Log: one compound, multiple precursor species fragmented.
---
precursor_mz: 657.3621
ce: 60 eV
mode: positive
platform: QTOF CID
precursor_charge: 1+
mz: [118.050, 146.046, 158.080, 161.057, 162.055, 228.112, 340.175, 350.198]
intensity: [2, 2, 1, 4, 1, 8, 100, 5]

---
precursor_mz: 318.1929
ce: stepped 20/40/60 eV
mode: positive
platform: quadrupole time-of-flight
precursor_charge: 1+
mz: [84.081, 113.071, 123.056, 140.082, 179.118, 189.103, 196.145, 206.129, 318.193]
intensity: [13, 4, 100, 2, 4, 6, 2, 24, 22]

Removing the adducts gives 317.1864 from 657.3621 as [2M+Na]+; 317.1856 from 318.1929 as [M+H]+.
Determine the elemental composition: C16H23N5O2
Key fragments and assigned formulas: from the [M+H]+ precursor, 206.129 C11H16N3O+, 189.103 C11H13N2O+, 179.118 C10H15N2O+, 123.056 C6H7N2O+, 84.081 C5H10N+
SMILES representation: CCn1cc(OC2CCCC2NC(=O)c2n[nH]c(C)c2C)cn1
